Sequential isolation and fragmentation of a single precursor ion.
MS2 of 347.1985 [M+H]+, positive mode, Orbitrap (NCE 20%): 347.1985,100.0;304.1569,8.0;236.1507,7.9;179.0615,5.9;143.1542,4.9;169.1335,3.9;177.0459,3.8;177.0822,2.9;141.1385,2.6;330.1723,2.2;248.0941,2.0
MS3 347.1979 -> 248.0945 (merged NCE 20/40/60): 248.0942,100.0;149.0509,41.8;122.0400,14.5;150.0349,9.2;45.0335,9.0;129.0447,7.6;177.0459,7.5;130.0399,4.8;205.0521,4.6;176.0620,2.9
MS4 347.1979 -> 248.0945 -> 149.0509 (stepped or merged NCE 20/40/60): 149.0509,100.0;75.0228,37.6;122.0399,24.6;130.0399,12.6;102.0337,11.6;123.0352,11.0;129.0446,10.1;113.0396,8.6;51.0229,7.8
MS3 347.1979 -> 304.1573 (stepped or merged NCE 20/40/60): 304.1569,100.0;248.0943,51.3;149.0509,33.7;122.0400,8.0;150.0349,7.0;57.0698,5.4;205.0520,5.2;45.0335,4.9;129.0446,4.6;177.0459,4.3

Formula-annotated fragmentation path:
C17H24FN6O+ -(C6H13N)-> C11H11FN5O+
C17H24FN6O+ -(C2H5N)-> C15H19FN5O+
What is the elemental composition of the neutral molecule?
C17H23FN6O
Resolved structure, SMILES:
CC(C)CN1CCN(C(=O)c2n[nH]nc2Nc2ccccc2F)CC1
